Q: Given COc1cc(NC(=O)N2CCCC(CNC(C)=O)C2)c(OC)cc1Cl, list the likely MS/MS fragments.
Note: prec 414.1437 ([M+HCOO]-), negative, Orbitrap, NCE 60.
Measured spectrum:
Large, >30%: 155.1183 [C8H15N2O-]
Medium, 5-30%: 41.9981 [CNO-],44.9977,58.0293 [C2H4NO-],153.1027 [C8H13N2O-],182.9721
Small, <5%: 70.0293 [C3H4NO-],82.0657 [C5H8N-],139.0871 [C7H11N2O-],155.9851,197.9957 [C8H5ClNO3-]
